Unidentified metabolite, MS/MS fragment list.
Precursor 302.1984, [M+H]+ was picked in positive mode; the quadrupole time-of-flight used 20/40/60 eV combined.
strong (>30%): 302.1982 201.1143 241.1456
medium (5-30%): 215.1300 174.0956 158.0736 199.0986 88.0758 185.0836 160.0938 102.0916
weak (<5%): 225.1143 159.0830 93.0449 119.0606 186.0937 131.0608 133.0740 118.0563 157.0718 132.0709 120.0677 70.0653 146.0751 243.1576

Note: [M+H]+ assumed; M = 302.1984 - 1.0073 = 301.1911 Da.
There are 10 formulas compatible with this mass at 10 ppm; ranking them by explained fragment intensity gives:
C14H28N3O2P -2.6 ppm, 82%
C16H23N5O +2.9 ppm, 81%
C15H28ClN3O -3.2 ppm, 76%
Rather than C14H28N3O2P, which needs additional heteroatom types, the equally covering C16H23N5O is selected (+2.9 ppm, RDBE 8).
Here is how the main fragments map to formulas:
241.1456 C14H17N4+, loss of C2H7NO
215.1300 C12H15N4+, loss of C4H9NO
201.1143 C11H13N4+, loss of C5H11NO
199.0986 C11H11N4+, loss of C5H13NO
185.0836 C10H9N4+, loss of C6H15NO
158.0736 C9H8N3+, loss of C7H16N2O
88.0758 C4H10NO+, loss of C12H14N4
Hit: 2-{2-methyl-4-[6-(4-methyl-1H-pyrazol-1-yl)pyridin-2-yl]piperazin-1-yl}ethan-1-ol, C16H23N5O, Cc1cnn(-c2cccc(N3CCN(CCO)C(C)C3)n2)c1
